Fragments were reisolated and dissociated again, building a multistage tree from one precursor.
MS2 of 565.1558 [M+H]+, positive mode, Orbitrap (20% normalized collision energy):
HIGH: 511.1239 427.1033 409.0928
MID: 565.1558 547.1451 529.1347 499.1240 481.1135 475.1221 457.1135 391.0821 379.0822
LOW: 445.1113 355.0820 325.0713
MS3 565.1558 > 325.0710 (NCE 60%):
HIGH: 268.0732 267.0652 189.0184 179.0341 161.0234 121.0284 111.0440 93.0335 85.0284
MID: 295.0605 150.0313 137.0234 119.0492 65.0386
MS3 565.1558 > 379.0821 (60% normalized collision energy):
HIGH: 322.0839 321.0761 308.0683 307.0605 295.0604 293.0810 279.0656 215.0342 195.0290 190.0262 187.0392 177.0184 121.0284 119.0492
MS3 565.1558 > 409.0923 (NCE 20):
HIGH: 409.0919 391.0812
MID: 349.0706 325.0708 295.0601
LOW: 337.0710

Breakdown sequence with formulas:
C26H29O14+ -(C8H16O8)-> C18H13O6+
C26H29O14+ -(C5H14O7)-> C21H15O7+
C26H29O14+ -(C4H12O6)-> C22H17O8+
- Suggest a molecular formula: C26H28O14
- Proposed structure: C1OC(c2c(O)c(C3OC(CO)C(O)C(O)C3O)c(O)c3c(=O)cc(-c4ccc(O)cc4)oc23)C(O)C(O)C1O
- So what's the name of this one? Schaftoside
- Which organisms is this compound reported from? Passiflora incarnata, Vitex polygama, Vitex lucens, Viola philippica, among others
